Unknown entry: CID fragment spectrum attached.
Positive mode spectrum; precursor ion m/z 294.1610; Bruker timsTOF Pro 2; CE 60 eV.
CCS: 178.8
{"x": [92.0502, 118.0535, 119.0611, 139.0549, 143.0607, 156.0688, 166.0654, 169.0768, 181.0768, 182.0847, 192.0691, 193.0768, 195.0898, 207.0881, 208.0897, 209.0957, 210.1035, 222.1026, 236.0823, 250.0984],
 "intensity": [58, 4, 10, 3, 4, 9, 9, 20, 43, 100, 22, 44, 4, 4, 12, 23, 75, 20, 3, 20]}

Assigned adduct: [M+H]+. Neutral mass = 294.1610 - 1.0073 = 293.1537 Da.
Only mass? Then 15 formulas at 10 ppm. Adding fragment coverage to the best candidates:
C18H19N3O +3.1 ppm, 98%
C10H23N5O3S +5.3 ppm, 78%
C11H16FN9 +8.4 ppm, 92%
Unlike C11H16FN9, C18H19N3O can explain m/z 208.0897, namely as C13H10N3+.
Fragment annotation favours C18H19N3O, with a +3.1 ppm error and RDBE of 11.
Reading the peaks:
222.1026 C14H12N3+, loss of C4H8O
210.1035 C13H12N3+, loss of C5H8O
193.0768 C13H9N2+, loss of C5H11NO
192.0691 C13H8N2+, loss of C5H12NO
92.0502 C6H6N+, loss of C12H14N2O
Structure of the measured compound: N-[3-(1H-1,3-benzodiazol-2-yl)phenyl]-3-methylbutanamide, C18H19N3O, CC(C)CC(=O)Nc1cccc(-c2nc3ccccc3[nH]2)c1.
